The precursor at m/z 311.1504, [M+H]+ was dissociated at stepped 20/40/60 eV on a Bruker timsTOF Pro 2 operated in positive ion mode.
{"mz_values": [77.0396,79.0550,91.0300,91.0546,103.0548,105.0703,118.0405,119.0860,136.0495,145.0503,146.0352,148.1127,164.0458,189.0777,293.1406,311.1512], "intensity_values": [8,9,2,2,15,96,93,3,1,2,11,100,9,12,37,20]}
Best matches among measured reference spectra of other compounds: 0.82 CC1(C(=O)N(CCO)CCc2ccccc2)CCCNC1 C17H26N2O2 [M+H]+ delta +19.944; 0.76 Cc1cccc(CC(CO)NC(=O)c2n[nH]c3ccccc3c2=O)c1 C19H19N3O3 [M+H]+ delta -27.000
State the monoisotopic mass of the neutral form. 310.1430
Candidate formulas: C17H18N4O2 (+0.5 ppm), C11H24Cl2N6 (-2.7 ppm), C14H19FN4O3 (-3.2 ppm); 32 CHNOPSFCl formulas within 10 ppm
MolecularFormula: C17H18N4O2
Identify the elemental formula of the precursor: C17H19N4O2+
Canonical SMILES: O=C(c1ccc2nc[nH]c2n1)N(CCO)CCc1ccccc1
